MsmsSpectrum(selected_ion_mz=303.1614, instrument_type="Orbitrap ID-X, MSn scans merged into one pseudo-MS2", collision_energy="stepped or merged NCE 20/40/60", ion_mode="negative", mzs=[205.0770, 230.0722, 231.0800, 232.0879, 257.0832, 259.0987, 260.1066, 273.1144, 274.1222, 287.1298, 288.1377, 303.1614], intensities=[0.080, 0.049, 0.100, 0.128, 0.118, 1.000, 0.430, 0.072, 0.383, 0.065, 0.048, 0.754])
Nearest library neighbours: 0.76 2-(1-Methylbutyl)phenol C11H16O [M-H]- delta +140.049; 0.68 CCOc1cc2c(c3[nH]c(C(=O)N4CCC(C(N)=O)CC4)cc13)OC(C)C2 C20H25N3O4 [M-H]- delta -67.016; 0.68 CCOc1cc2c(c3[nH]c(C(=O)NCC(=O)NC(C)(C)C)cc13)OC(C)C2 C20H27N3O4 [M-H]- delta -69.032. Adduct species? [M-H]-. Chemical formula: C19H20N4. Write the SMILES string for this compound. CCCc1nc2c(C)cc(-c3nc4ccccc4n3C)cc2[nH]1.
